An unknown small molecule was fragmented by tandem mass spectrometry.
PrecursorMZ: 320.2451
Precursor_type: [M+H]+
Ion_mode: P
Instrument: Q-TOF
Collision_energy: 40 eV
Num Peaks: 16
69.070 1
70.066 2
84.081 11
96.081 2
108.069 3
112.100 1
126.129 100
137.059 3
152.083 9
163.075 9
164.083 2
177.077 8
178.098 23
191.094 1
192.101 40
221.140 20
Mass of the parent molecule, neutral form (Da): 319.2372. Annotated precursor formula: C17H30N5O+. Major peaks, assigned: 192.101 C9H12N4O+; 178.098 C9H12N3O+; 126.129 C8H16N+. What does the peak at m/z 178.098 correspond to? C9H12N3O+. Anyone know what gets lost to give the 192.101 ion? C8H18N. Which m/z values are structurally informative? 84.081 = tetrahydropyridinium (piperidine type). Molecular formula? C17H29N5O. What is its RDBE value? 6. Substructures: methoxy, tertiary amine, piperidine, piperazine. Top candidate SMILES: c1ncc(N2CCN(CCN3CCC(C)CC3)CC2)nc1OC.
